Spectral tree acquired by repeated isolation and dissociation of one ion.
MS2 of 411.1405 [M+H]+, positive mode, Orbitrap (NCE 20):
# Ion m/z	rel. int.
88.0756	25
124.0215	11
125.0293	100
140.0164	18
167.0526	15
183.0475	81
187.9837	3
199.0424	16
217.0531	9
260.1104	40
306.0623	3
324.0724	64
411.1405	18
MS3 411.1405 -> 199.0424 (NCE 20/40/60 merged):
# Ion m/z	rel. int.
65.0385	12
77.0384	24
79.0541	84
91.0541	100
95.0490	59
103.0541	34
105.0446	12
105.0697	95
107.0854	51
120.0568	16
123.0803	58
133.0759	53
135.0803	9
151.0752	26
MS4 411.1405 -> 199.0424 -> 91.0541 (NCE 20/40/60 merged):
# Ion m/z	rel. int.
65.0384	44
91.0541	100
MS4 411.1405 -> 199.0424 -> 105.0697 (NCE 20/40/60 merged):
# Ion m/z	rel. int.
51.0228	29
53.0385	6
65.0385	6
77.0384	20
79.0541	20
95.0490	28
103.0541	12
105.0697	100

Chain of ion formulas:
C19H27N2O4S2+ -(C10H16N2OS)-> C9H11O3S+ -(C2H4O3S)-> C7H7+
C19H27N2O4S2+ -(C10H16N2OS)-> C9H11O3S+ -(CH2O3S)-> C8H9+
FORMULA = C19H26N2O4S2
SMILES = COc1cc(C)c(C)cc1S(=O)(=O)NCC(c1cccs1)N1CCOCC1
